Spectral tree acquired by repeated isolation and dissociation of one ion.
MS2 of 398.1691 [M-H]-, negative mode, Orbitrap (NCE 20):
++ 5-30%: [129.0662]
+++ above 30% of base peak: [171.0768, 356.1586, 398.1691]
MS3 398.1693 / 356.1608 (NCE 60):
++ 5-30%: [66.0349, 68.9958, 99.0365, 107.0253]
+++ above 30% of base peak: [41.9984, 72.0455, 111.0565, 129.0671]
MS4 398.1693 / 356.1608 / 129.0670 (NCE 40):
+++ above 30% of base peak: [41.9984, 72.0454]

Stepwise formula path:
C19H23F3N3O3-, minus C2H2O gives C17H21F3N3O2-, minus C12H12F3N gives C5H9N2O2-
formula	C19H24F3N3O3
smiles	CC(=O)N1CC(O)CC1C(=O)NC1CN(CC(F)(F)F)CC1c1ccccc1
